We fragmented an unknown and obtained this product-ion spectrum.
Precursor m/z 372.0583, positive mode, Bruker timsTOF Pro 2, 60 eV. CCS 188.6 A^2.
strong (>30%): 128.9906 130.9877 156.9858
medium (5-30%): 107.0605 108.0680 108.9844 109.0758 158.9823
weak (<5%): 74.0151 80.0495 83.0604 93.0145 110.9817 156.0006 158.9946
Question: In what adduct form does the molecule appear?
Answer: [M+H]+
Question: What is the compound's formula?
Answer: C15H15ClFN3O3S
Question: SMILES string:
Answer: Cn1cc(C2CS(=O)(=O)CCN2C(=O)c2ccc(F)c(Cl)c2)cn1
